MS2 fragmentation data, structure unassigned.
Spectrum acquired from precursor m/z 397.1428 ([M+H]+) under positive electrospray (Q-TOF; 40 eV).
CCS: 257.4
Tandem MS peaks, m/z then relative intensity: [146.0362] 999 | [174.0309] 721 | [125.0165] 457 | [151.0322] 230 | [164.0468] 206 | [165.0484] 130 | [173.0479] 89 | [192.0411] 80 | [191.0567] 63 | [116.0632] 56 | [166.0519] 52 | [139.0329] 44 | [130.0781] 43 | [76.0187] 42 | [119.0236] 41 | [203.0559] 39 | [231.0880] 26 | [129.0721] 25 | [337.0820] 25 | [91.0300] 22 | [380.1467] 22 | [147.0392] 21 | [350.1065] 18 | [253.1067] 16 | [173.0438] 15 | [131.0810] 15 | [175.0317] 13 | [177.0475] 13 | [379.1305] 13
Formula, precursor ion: C21H22ClN4O2+. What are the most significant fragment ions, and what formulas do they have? 191.0567 C8H7N4O2+, 165.0484 C10H10Cl+, 151.0322 C9H8Cl+, 139.0329 C8H8Cl+, 130.0781 C10H10+, 125.0165 C7H6Cl+, 116.0632 C9H8+. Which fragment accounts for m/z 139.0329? C8H8Cl+. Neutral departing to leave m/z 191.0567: C13H15Cl. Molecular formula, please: C21H21ClN4O2. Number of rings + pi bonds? 13. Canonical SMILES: O=C(c1cc2c(=O)[nH]cnc2cn1)N1CCCCCC1Cc1ccccc1Cl. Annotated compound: 6-{2-[(2-chlorophenyl)methyl]azepane-1-carbonyl}-3H,4H-pyrido[3,4-d]pyrimidin-4-one.
